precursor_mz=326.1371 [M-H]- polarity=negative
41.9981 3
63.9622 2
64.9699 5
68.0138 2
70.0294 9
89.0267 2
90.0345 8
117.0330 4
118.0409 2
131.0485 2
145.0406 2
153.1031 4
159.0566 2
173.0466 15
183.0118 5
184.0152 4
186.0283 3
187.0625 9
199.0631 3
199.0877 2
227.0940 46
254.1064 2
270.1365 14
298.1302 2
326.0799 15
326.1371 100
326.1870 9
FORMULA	C15H17N7O2
DIAGNOSTIC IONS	41.9981 = cyanate
SMILES	O=C(c1ccc2n[nH]nc2c1)N1CCCC(n2cc(CO)nn2)C1
INSTRUMENT	Orbitrap ID-X
COLLISION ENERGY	merged NCE 20/45/60
